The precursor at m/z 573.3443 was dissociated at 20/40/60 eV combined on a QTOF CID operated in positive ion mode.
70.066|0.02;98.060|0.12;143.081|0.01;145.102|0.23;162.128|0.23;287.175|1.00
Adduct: [2M+H]+
Formula: C17H22N2O2
Precursor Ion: C34H45N4O4+
Rdbe: 8
Smiles: Cc1ccc(C2CCCN2C(=O)C2CCCC(=O)N2)cc1
